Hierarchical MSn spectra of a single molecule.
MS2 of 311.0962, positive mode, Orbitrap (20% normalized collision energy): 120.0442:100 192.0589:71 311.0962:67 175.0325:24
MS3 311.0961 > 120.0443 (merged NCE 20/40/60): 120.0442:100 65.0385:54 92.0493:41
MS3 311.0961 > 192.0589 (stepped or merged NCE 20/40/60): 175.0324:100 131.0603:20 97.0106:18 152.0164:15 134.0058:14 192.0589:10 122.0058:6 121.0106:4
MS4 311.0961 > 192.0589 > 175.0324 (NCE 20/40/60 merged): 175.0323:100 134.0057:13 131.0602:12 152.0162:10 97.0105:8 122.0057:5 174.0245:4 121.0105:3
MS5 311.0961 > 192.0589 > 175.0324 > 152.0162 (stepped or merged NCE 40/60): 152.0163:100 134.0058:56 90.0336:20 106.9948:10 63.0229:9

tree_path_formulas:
C16H15N4OS+ -(C9H9N3S)-> C7H6NO+
C16H15N4OS+ -(C7H5NO)-> C9H10N3S+ -(H3N)-> C9H7N2S+
Adduct: [M+H]+
Formula: C16H14N4OS
Smiles: O=C(Cc1cccnc1)NCc1nccnc1-c1ccsc1
